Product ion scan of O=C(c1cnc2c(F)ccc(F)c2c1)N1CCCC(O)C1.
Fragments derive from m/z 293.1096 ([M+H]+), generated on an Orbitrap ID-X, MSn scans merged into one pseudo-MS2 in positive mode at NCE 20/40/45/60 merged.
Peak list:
[194.041,100%] C10H6F2NO+
[293.110,64%] C15H15F2N2O2+
[166.046,41%] C9H6F2N+
[154.040,18%]
[100.076,16%] C5H10NO+
[146.040,15%] C9H5FN+
[126.034,14%] C9H4N+
[182.041,12%]
[144.044,10%]
[164.031,8%] C9H4F2N+
[82.065,7%] C5H8N+
[164.051,7%]
[174.046,7%]
[99.023,5%]
[100.018,5%]
[75.023,4%]
[147.035,3%]
[89.039,3%]
[116.049,3%]
[192.025,3%] C10H4F2NO+
